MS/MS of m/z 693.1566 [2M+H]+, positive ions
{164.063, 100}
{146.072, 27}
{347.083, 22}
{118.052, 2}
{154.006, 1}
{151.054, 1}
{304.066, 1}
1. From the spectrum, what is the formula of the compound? C15H12ClFN6O
2. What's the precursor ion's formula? C30H25Cl2F2N12O2+
3. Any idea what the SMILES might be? O=C(CNc1cc(-n2cnnn2)ccc1F)Nc1ccccc1Cl
4. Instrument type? Bruker timsTOF Pro 2
5. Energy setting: 40 eV
6. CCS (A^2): 236.9
